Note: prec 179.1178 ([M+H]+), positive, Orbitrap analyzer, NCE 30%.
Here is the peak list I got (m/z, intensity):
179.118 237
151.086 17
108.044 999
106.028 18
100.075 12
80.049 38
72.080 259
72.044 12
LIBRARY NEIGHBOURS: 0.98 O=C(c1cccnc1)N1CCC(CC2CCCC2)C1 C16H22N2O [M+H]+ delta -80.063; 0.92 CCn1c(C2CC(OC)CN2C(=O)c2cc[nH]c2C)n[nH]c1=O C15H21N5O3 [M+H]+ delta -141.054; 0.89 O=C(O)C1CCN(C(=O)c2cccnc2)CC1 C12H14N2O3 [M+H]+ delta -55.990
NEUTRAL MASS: 178.1106
FORMULA: C10H14N2O
FRAGMENTS: 108.044 C6H6NO+; 80.049 C5H6N+; 72.080 C4H10N+
CLASS: Pyridinecarboxylic acids and derivatives
NAME: Nikethamide
SMILES: CCN(CC)C(=O)c1cccnc1
